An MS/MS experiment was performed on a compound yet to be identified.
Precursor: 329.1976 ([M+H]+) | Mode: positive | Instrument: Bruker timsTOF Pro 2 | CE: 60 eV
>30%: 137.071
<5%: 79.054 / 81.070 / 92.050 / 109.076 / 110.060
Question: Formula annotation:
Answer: C18H24N4O2
Question: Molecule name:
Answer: 5-methyl-2-{[1-(1,3,5-trimethyl-1H-pyrazole-4-carbonyl)piperidin-4-yl]oxy}pyridine
Question: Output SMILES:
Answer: Cc1ccc(OC2CCN(C(=O)c3c(C)nn(C)c3C)CC2)nc1
